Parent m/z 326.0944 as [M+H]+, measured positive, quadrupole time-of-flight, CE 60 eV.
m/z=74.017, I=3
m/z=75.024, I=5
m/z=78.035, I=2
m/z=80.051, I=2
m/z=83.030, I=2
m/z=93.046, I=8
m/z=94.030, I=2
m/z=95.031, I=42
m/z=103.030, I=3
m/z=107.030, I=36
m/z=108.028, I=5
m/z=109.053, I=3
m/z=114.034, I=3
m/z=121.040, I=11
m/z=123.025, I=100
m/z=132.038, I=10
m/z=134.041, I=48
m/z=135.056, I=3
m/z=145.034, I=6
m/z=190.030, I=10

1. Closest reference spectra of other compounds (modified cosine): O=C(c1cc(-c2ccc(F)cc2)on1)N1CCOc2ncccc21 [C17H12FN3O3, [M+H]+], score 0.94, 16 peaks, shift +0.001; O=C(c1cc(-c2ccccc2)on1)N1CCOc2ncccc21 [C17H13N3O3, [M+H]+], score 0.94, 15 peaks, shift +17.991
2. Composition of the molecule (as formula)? C17H12FN3O3
3. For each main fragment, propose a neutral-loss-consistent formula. 190.030 C10H5FNO2+; 145.034 C9H4FN+; 134.041 C8H5FN+; 121.040 C6H5N2O+; 95.031 C6H4F+
4. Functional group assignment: amide, benzene ring, pyridine, aryl fluoride
5. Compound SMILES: O=C(c1cc(-c2ccccc2F)on1)N1CCOc2ncccc21
